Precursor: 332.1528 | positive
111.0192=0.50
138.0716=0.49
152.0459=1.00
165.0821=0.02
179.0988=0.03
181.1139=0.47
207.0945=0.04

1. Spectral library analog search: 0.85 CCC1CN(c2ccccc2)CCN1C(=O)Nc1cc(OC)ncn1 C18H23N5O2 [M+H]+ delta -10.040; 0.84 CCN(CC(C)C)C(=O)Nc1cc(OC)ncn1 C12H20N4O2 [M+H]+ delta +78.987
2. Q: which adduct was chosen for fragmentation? [M+H]+
3. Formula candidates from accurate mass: C16H18FN5O2 (+3.2 ppm), C11H24F2N3O4P (-5.2 ppm), C11H25NO10 (-7.0 ppm), C11H21N7O3S (+8.7 ppm), C21H18FN3 (-8.9 ppm); 44 CHNOPSFCl formulas within 10 ppm
4. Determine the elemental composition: C16H18FN5O2
5. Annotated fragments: 181.1139 C10H14FN2+, 152.0459 C6H6N3O2+, 138.0716 C8H9FN+
6. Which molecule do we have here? 4-(2-fluorophenyl)-N-(6-methoxypyrimidin-4-yl)piperazine-1-carboxamide
7. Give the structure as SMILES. COc1cc(NC(=O)N2CCN(c3ccccc3F)CC2)ncn1
8. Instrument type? Bruker timsTOF Pro 2
9. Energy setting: 40 eV
10. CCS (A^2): 181.1
